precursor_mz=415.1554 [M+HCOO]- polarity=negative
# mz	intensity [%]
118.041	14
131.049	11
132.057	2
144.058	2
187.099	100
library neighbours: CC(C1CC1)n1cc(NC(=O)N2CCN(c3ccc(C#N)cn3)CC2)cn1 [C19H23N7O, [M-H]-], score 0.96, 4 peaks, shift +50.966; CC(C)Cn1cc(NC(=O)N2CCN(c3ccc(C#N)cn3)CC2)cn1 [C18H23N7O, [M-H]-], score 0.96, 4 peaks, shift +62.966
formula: C18H22N6OS
groups: nitrile; urea; pyridine; piperazine; thiazole
smiles: Cc1cnc(C(C)CNC(=O)N2CCN(c3ccc(C#N)cn3)CC2)s1
name: 4-(5-cyanopyridin-2-yl)-N-[2-(5-methyl-1,3-thiazol-2-yl)propyl]piperazine-1-carboxamide
instrument: Bruker timsTOF Pro 2
collision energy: 40 eV
ccs: 203.8
